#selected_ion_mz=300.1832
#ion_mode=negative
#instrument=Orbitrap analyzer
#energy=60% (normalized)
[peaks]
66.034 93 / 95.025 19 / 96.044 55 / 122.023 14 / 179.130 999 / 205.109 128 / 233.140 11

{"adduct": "[M-H]-", "formula": "C16H23N5O", "smiles": "CC(C(=O)Nc1n[nH]c(CCC2CCCC2)n1)n1cccc1"}
